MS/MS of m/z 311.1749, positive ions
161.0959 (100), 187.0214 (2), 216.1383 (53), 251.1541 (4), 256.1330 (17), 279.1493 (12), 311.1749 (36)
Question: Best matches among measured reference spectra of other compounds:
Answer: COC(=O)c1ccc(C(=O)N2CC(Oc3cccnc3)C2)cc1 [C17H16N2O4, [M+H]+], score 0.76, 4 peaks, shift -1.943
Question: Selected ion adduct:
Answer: [M+H]+
Question: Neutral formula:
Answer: C19H22N2O2
Question: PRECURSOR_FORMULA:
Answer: C19H23N2O2+
Question: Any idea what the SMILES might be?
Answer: CC(C)(C)c1ccc(C(=O)N2CC(Oc3ccncc3)C2)cc1
Question: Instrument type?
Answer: Orbitrap ID-X
Question: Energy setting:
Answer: NCE 20
